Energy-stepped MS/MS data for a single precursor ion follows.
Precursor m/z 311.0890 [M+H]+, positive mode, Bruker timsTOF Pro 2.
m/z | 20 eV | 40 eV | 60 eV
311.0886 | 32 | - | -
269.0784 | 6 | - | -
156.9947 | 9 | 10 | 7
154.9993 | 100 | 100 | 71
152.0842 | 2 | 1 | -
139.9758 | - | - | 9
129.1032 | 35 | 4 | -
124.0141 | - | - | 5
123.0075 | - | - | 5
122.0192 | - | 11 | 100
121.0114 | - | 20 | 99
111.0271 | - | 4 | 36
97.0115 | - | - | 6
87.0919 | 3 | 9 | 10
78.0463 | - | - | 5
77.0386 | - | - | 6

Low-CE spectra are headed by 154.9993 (C7H7S2+); high-CE spectra are headed by 122.0192 (C7H6S+).
Give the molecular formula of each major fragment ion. 154.9993 C7H7S2+, 129.1032 C6H13N2O+, 122.0192 C7H6S+, 121.0114 C7H5S+, 111.0271 C6H7S+. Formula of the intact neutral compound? C14H18N2O2S2. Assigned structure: CC(=O)N1CCN(C(=O)C2SCCc3sccc32)CC1.
